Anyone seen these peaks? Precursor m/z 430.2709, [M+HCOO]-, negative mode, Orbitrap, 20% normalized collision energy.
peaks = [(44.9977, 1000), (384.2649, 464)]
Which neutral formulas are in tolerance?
C13H33F2N9O2 (+0.4 ppm), C23H35N3O2 (-0.6 ppm), C20H39ClF3N (+1.0 ppm), C15H37ClFN7O (-1.3 ppm), C18H36ClN7 (+1.6 ppm); 12 CHNOPSFCl formulas within 5 ppm
Composition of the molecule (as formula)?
C23H35N3O2
MS2 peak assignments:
384.2649 C23H34N3O2-
What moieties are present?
amide, piperidine
SMILES:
Cc1[nH]c(C(=O)N2CCC(CC(=O)NCCC3=CCCCC3)CC2)c(C)c1C
Name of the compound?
N-[2-(CYCLOHEX-1-EN-1-YL)ETHYL]-2-[1-(3,4,5-TRIMETHYL-1H-PYRROLE-2-CARBONYL)PIPERIDIN-4-YL]ACETAMIDE
